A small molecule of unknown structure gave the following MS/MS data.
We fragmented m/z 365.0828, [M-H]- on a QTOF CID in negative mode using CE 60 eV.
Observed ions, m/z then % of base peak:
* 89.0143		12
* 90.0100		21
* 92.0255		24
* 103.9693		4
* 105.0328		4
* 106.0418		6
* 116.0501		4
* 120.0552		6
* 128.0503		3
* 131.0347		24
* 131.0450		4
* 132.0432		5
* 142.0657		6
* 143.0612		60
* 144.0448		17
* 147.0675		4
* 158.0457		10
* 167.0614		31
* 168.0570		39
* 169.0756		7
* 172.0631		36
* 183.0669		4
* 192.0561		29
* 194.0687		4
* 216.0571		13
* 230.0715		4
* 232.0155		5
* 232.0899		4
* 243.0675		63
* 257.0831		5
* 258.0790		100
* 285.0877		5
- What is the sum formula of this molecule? C17H14N6O2S
- Predicted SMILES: Cn1cc(-c2ccnc(NS(=O)(=O)c3cccc4cnccc34)n2)cn1
